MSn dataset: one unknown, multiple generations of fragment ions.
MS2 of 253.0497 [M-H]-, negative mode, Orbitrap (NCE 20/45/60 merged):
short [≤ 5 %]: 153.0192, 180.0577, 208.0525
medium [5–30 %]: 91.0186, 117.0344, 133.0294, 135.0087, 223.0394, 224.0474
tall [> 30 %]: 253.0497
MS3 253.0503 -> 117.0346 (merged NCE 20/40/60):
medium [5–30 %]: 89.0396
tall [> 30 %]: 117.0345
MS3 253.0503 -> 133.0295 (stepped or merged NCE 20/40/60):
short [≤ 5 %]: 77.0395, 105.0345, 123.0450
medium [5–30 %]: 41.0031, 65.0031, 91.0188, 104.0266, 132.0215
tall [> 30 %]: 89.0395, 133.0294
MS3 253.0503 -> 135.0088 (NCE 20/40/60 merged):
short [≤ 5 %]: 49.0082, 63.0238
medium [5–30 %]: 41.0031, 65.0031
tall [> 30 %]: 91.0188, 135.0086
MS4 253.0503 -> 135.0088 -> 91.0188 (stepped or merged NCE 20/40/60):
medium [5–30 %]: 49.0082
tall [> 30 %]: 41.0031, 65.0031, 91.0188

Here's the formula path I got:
C15H9O4- -(C7H4O3)-> C8H5O-
C15H9O4- -(C7H4O2)-> C8H5O2-
C15H9O4- -(C8H6O)-> C7H3O3- -(CO2)-> C6H3O-
FORMULA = C15H10O4
NP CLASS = Shikimates and Phenylpropanoids / Flavonoids
SMILES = O=C1C(=Cc2ccc(O)cc2)Oc2cc(O)ccc21
NAME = Hispidol
